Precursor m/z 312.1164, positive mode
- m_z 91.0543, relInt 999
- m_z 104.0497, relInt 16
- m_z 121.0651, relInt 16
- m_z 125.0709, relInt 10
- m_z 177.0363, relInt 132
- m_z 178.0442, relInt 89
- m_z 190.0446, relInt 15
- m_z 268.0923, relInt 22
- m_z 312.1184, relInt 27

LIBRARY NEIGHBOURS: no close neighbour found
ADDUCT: [M+H]+
FORMULA: C17H17N3OS
DIAGNOSTIC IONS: 91.0543 = benzyl/tropylium
SMILES: c1ccccc1CSc1nnc(-c2ccccc2)n1CCO
INSTRUMENT: Orbitrap ID-X
COLLISION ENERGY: 45% (normalized)
